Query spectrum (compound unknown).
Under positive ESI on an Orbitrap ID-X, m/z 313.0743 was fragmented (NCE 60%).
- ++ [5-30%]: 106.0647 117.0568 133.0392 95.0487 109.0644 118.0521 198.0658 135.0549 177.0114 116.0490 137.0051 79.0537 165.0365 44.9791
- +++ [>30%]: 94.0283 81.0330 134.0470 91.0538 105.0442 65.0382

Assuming [M+H]+, what neutral mass results? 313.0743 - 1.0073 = 312.0670 Da.
35 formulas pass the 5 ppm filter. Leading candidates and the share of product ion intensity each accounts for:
C10H12F4N4OS +0.7 ppm, 98%
C15H12N4O2S -3.4 ppm, 100%
C7H14ClFN8OS -4.4 ppm, 97%
Parsimony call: C15H12N4O2S (-3.4 ppm, RDBE 12) beats C10H12F4N4OS, which covers the fragments equally but needs more heteroatom kinds.
Given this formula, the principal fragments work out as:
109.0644 C7H9O+, loss of C8H4N4OS
95.0487 C6H7O+, loss of C9H6N4OS
91.0538 C7H7+, loss of C8H6N4O2S
79.0537 C6H7+, loss of C9H6N4O2S
65.0382 C5H5+, loss of C10H8N4O2S
Observed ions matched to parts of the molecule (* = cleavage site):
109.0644 *COc1cccc(*)c1
95.0487 *Oc1cccc(*)c1
79.0537 *c1cccc(*)c1
Correct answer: CCOc1cccc(-c2nn3c(-c4ccco4)nnc3s2)c1 with formula C15H12N4O2S
